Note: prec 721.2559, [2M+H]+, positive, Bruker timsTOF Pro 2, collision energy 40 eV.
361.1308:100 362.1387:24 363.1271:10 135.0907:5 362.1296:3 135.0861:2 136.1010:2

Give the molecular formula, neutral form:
C17H20N4O3S
Canonical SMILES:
O=C1NCCc2ccc(S(=O)(=O)NCc3cn4c(n3)CCCC4)cc21
